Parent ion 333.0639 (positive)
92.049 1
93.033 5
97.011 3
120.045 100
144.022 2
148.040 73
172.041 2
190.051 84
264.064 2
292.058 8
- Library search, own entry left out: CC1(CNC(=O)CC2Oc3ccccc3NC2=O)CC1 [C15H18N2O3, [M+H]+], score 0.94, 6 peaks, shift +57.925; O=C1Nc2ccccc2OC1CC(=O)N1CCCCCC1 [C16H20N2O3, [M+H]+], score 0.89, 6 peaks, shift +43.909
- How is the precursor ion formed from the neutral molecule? [M+H]+
- Based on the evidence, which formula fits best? C16H13ClN2O4
- Annotate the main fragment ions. 190.051 C10H8NO3+, 148.040 C8H6NO2+, 120.045 C7H6NO+
- SMILES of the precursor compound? O=C(CC1Oc2ccccc2NC1=O)Nc1ccc(O)c(Cl)c1
- MS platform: Bruker timsTOF Pro 2
- Collision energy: stepped 20/40/60 eV
- Collision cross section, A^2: 178.0
